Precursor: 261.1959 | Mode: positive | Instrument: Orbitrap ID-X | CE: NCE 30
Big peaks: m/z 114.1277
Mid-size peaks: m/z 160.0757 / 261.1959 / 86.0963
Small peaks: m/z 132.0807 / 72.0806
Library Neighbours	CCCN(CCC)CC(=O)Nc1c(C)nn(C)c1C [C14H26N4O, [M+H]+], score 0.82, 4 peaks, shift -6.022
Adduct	[M+H]+
Neutral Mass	260.1889
Candidate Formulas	C16H24N2O (-0.9 ppm)
Formula	C16H24N2O
Fragments	160.0757 C10H10NO+; 114.1277 C7H16N+; 86.0963 C5H12N+
Groups	lactam; tertiary amine; benzene ring
Name	ropinirole
Smiles	CCCN(CCC)CCc1cccc2c1CC(=O)N2
